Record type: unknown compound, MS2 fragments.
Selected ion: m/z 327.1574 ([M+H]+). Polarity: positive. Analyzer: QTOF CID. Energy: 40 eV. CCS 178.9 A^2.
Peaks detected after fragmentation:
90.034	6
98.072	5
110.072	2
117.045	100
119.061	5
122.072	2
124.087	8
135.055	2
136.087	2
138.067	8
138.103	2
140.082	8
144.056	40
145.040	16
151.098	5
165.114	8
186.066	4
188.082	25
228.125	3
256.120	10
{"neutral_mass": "326.1491", "formula": "C16H18N6O2", "groups": "amide; nitrile; pyridine; morpholine", "smiles": "CCc1n[nH]c(C2CN(C(=O)c3ccc(C#N)c(C)n3)CCO2)n1"}
